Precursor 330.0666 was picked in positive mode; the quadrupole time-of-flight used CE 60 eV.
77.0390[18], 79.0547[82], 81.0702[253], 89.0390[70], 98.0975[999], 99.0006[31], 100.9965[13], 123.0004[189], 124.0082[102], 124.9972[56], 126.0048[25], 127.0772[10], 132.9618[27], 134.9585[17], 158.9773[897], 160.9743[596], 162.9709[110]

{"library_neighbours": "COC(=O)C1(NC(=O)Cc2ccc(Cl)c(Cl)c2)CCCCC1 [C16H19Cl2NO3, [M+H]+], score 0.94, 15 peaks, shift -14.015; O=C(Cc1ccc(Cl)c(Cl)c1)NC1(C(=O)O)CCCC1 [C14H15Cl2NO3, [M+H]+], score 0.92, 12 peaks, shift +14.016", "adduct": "[M+H]+", "formula": "C15H17Cl2NO3", "precursor_ion": "C15H18Cl2NO3+", "fragments": "158.9773 C7H5Cl2+, 98.0975 C6H12N+, 81.0702 C6H9+", "rdbe": "7", "name": "1-[2-(2,6-dichlorophenyl)acetamido]cyclohexane-1-carboxylic acid", "smiles": "O=C(Cc1c(Cl)cccc1Cl)NC1(C(=O)O)CCCCC1"}
